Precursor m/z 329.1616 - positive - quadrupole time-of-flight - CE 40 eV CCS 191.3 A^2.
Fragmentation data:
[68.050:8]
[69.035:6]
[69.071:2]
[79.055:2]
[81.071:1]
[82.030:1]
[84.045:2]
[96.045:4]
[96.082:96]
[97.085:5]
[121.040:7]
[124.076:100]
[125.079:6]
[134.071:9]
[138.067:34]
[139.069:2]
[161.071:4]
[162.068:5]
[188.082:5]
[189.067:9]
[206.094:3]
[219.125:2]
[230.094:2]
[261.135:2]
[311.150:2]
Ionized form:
[M+H]+
Which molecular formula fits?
C17H20N4O3
Proposed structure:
O=C(NC1CC(=O)N(C2CC2)C1)c1ccnc(NC(=O)C2CC2)c1
